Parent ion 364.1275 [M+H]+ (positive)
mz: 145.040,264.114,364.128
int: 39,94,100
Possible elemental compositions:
C21H18FN3S (-0.9 ppm), C18H16F3N3O2 (+2.1 ppm), C11H19FN7O4P (-4.9 ppm); 98 CHNOPSFCl formulas within 10 ppm
What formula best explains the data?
C18H16F3N3O2
Determine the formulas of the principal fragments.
145.040 C8H5N2O+
How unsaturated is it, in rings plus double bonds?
11
What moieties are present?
amide; benzene ring; imidazole; trifluoromethyl
Structure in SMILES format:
O=C(NCc1ccc(COCC(F)(F)F)cc1)c1ccc2[nH]cnc2c1
Instrument:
Bruker timsTOF Pro 2
Energy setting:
20 eV
CCS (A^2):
174.3
